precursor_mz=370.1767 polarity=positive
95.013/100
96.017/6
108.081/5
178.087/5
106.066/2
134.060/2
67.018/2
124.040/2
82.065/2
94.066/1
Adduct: [M+H]+
Candidate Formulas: C20H23N3O4 (+1.5 ppm), C12H24F5N3O4 (+2.0 ppm), C19H26F2NO2P (+6.8 ppm), C17H33Cl2NOS (+9.3 ppm); 67 CHNOPSFCl formulas within 10 ppm
Formula: C20H23N3O4
Fragments: 178.087 C10H12NO2+, 108.081 C7H10N+, 95.013 C5H3O2+
Smiles: c1(NC(=O)C2CCN(C(=O)c3ccoc3)CC2)cc(C(=O)NC)ccc1C
Instrument: Bruker timsTOF Pro 2
Collision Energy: 60 eV
Ccs: 179.4
